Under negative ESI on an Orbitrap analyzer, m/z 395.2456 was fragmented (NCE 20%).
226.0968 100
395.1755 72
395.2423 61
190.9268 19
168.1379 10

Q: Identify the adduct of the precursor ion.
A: [M-H]-
Q: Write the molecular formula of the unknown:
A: C23H32N4O2
Q: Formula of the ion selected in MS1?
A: C23H31N4O2-
